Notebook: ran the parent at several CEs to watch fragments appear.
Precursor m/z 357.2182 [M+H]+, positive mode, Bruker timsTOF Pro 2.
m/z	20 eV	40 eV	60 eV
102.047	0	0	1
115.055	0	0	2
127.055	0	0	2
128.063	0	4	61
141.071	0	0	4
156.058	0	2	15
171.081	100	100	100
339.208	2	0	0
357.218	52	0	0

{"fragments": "171.081 C12H11O+, 156.058 C11H8O+, 128.063 C10H8+", "formula": "C21H28N2O3", "smiles": "COc1ccc2cc(CN3CCCC(O)(CC(=O)N(C)C)C3)ccc2c1"}
